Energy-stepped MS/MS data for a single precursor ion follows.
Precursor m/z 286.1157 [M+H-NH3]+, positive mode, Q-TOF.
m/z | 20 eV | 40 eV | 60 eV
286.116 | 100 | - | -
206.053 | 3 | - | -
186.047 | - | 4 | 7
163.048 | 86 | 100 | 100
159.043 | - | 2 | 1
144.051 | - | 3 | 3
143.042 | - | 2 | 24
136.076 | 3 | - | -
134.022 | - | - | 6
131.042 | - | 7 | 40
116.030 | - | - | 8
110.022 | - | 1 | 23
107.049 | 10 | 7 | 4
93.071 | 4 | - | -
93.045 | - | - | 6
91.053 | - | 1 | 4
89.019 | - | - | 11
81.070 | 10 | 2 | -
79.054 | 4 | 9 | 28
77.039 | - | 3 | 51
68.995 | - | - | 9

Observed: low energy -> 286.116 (C13H15F3N3O+) base peak; high energy -> 163.048 (C6H6F3N2+) base peak.
formula: C13H17F3N4O
smiles: Cn1nc(C(F)(F)F)cc1CNC(=O)C1CC(N)C2CC12
